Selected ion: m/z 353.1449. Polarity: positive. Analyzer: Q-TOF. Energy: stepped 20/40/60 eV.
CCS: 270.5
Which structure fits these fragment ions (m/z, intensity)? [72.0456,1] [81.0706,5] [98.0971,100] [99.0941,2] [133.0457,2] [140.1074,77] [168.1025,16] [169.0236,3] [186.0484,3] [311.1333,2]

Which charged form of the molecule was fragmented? [M+H]+
Neutral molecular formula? C18H22ClFN2O2
Canonical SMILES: CC(=O)NC(CC1CCC1)C(=O)NC1CC1c1ccc(Cl)c(F)c1
